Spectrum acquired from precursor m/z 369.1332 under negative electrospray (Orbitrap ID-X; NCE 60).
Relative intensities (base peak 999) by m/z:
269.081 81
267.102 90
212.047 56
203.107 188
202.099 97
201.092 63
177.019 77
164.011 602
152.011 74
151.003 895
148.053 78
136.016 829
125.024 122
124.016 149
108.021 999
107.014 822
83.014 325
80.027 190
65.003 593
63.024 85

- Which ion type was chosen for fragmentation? [M-H]-
- So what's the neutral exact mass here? 370.1416
- Give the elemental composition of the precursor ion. C21H21O6-
- Peak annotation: 203.107 C13H15O2-; 164.011 C8H4O4-; 151.003 C7H3O4-; 136.016 C7H4O3-; 124.016 C6H4O3-; 108.021 C6H4O2-; 107.014 C6H3O2-; 80.027 C5H4O-
- What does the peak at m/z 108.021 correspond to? C6H4O2-
- Neutral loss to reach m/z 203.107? C8H6O4
- What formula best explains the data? C21H22O6
- IHD? 11
- Which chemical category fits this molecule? Flavonoids / Flavans
- Which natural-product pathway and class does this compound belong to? Shikimates and Phenylpropanoids / Isoflavonoids
- Substructures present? ketone; phenol; methoxy; benzene ring; prenyl
- Any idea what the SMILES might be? COc1cc(C2CC(=O)c3c(O)cc(O)cc3O2)cc(CC=C(C)C)c1O
- Structure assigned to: 5'-Prenylhomoeriodictyol
